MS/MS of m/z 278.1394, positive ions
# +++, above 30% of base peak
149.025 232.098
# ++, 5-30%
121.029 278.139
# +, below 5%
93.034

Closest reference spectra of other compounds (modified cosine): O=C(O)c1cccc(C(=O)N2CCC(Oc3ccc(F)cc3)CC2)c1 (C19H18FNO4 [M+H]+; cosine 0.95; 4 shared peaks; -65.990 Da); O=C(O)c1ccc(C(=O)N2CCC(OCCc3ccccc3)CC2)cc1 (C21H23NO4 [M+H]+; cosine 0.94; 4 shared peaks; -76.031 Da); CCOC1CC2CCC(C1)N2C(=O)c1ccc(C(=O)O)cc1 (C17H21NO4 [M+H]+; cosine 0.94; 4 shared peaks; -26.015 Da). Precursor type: [M+H]+. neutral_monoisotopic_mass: 277.1314. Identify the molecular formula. C15H19NO4. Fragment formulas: 232.098 C13H14NO3+, 149.025 C8H5O3+, 121.029 C7H5O2+. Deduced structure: c1(C(=O)N2CCC(OCC)CC2)ccc(C(=O)O)cc1. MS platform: Bruker timsTOF Pro 2. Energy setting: stepped 20/40/60 eV. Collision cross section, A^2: 167.3.
